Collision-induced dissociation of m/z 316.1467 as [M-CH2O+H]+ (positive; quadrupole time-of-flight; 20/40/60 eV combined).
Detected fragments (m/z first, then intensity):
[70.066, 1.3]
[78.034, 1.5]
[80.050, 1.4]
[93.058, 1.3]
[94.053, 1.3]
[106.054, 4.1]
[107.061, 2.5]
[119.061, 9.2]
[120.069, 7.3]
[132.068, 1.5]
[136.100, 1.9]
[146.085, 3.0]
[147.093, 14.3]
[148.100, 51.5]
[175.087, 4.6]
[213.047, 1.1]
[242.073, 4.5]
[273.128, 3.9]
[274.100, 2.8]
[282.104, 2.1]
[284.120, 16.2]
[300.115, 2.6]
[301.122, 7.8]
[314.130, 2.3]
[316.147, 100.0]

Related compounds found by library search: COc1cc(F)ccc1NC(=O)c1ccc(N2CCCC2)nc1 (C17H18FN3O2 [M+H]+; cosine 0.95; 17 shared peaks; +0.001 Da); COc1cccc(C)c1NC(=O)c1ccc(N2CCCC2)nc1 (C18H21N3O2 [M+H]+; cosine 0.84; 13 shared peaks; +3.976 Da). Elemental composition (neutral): C18H23N3O2S. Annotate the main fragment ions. 301.122 C16H19N3OS+; 284.120 C16H18N3S+; 148.100 C9H12N2+; 147.093 C9H11N2+; 120.069 C7H8N2+; 119.061 C7H7N2+. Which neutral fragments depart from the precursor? CH3 (a methyl radical) to 301.122. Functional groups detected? tertiary amine; aniline nitrogen; sulfonamide; benzene ring; piperazine. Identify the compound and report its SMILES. CN1CCN(Cc2cccc(NS(=O)(=O)c3ccccc3)c2)CC1.
